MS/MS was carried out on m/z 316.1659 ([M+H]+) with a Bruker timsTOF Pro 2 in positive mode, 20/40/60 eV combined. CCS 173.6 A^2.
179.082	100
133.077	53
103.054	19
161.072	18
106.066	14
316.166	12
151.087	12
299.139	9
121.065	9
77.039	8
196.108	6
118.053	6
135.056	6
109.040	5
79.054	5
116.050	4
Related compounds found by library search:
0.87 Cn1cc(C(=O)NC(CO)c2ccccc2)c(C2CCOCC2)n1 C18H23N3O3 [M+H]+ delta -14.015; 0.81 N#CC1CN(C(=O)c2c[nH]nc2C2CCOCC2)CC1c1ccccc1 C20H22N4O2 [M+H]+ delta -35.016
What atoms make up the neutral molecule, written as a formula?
C17H21N3O3
What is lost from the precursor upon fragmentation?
H3N (ammonia) to 299.139
Substructure-indicative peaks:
77.039 = phenyl
Propose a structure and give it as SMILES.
O=C(NC(CO)c1ccccc1)c1c[nH]nc1C1CCOCC1
